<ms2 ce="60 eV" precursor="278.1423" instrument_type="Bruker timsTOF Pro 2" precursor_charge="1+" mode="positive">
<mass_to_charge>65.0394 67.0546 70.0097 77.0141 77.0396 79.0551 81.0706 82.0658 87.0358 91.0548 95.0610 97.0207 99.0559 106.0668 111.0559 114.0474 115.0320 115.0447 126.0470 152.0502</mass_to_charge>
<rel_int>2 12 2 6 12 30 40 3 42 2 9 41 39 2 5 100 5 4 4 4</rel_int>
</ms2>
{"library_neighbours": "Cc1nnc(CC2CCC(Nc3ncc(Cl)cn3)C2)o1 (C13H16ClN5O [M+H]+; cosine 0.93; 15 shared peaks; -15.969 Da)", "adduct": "[M+H]+", "neutral_mass": "277.1339", "formula": "C13H16FN5O", "precursor_ion": "C13H17FN5O+", "fragments": "114.0474 C4H5FN3+; 99.0559 C4H7N2O+; 97.0207 C4H2FN2+; 81.0706 C6H9+; 67.0546 C5H7+", "smiles": "Cc1nnc(CC2CCC(Nc3ncc(F)cn3)C2)o1"}
